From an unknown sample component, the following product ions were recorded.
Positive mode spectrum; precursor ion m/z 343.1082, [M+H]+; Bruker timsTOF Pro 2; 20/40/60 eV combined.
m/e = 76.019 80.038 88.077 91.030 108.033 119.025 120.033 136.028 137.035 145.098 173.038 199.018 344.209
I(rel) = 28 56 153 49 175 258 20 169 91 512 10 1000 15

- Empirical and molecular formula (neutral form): C13H18N4O5S
- Functional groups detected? amide, urea, pyridine, morpholine
- Compound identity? 3-(6-methanesulfonylpyridin-3-yl)-1-[2-(morpholin-4-yl)-2-oxoethyl]urea
- Report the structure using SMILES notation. CS(=O)(=O)c1ccc(NC(=O)NCC(=O)N2CCOCC2)cn1
